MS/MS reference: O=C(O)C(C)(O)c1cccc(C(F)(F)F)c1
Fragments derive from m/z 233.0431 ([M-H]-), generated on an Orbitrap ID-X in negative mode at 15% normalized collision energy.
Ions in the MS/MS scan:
189.0525  100 C9H8F3O-
169.0463  59 C9H7F2O-
233.0425  30 C10H8F3O3-
187.0371  5 C9H6F3O-
